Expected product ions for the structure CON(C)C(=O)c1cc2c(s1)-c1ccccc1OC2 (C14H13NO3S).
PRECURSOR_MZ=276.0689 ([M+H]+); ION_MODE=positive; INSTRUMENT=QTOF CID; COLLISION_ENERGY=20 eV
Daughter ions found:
>30%: 245.051 [C13H11NO2S+] 216.049 [C12H10NOS+]
5-30%: 276.070 [C14H14NO3S+] 244.044 [C13H10NO2S+] 215.017 [C12H7O2S+]
<5%: 188.029 [C11H8OS+] 187.021 [C11H7OS+]
Ion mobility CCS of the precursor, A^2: 157.6
